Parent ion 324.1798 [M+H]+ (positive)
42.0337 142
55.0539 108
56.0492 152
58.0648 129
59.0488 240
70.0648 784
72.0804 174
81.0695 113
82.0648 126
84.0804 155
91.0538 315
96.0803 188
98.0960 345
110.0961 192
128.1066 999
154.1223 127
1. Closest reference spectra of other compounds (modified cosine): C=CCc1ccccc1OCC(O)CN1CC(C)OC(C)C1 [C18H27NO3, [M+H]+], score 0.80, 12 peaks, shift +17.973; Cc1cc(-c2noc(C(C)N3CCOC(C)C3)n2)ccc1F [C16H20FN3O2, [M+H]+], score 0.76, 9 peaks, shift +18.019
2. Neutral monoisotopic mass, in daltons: 323.1733
3. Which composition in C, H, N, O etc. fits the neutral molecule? C17H25NO5
4. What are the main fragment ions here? 128.1066 C7H14NO+; 98.0960 C6H12N+; 70.0648 C4H8N+
5. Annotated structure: COC(=O)c1ccc(OCC(O)CN2CC(C)OC(C)C2)cc1
6. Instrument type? Orbitrap ID-X
7. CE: NCE 60
